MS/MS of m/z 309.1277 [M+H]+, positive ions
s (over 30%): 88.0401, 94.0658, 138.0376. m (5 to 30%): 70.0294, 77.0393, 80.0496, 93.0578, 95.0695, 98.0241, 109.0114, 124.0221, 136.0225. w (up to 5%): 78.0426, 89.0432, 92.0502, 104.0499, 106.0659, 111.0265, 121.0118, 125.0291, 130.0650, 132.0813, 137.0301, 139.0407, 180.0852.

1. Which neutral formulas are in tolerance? C15H17F5O (+1.5 ppm), C15H20N2O3S (+3.1 ppm), C17H18F2O3 (-6.4 ppm), C12H21F5OS (-9.4 ppm); 42 CHNOPSFCl formulas within 10 ppm
2. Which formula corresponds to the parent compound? C15H20N2O3S
3. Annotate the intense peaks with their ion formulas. 138.0376 C7H8NS+, 136.0225 C7H6NS+, 124.0221 C6H6NS+, 98.0241 C4H4NO2+, 94.0658 C6H8N+, 88.0401 C3H6NO2+, 77.0393 C6H5+, 70.0294 C3H4NO+
4. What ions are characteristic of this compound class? 77.0393 = phenyl
5. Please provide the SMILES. COC(=O)NCCC(=O)N1CCC(C)Sc2ccccc21
6. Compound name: methyl N-[3-(2-methyl-2,3,4,5-tetrahydro-1,5-benzothiazepin-5-yl)-3-oxopropyl]carbamate
7. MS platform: Bruker timsTOF Pro 2
8. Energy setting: 60 eV
9. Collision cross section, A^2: 168.9
